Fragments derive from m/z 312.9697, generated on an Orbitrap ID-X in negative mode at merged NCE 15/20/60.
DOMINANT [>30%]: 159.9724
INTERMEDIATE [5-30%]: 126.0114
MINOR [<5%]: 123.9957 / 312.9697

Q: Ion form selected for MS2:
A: [M-H]-
Q: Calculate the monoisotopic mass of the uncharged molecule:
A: 313.9780
Q: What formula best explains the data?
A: C13H9Cl3N2O
Q: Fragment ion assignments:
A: 159.9724 C6H4Cl2N-; 126.0114 C6H5ClN-
Q: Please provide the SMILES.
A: c1(Cl)ccc(NC(=O)Nc2ccc(Cl)cc2)cc1Cl
Q: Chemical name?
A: Triclocarban
